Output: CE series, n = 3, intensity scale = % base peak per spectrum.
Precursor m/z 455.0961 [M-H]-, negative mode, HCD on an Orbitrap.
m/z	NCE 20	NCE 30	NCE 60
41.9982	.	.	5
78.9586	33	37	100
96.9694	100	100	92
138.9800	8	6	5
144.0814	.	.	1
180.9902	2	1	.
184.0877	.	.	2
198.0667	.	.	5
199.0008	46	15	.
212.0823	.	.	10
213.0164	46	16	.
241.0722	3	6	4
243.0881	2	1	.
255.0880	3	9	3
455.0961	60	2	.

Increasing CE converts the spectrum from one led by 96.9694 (H2O4P-) to one led by 78.9586 (O3P-).
Formula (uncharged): C17H21N4O9P. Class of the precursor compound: Flavin nucleotides. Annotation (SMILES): Cc1cc2nc3c(=O)[nH]c(=O)nc-3n(CC(O)C(O)C(O)COP(=O)(O)O)c2cc1C. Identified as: flavin mononucleotide.
